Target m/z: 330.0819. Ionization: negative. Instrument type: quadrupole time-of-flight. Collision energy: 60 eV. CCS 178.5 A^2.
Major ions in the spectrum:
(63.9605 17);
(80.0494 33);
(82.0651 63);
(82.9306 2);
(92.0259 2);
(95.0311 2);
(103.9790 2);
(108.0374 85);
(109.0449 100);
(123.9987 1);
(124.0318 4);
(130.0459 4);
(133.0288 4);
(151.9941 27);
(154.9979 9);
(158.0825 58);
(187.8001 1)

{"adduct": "[M-H]-", "precursor_ion": "C14H17FNO5S-", "fragments": "109.0449 C7H6F-, 108.0374 C7H5F-, 82.0651 C5H8N-", "formula": "C14H18FNO5S", "rdbe": "6", "smiles": "COCC1(C(=O)O)CCCN1S(=O)(=O)Cc1ccccc1F"}
